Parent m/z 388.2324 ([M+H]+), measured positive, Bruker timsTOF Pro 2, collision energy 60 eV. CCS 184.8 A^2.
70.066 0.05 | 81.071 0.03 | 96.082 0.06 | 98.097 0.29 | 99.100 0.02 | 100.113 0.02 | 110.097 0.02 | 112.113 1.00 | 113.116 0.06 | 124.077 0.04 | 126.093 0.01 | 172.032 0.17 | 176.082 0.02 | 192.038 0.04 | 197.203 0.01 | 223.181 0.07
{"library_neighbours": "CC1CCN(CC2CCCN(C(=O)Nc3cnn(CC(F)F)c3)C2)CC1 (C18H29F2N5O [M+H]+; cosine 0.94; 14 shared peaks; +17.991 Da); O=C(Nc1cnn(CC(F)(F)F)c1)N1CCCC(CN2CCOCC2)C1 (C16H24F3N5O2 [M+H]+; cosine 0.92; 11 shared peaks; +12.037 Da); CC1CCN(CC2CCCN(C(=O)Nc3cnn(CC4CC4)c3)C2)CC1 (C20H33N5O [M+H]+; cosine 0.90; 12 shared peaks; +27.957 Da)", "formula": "C18H28F3N5O", "rdbe": "6", "groups": "tertiary amine; urea; piperidine; pyrazole; trifluoromethyl", "smiles": "CC1CCN(CC2CCCN(C(=O)Nc3cnn(C)c3C(F)(F)F)C2)CC1"}
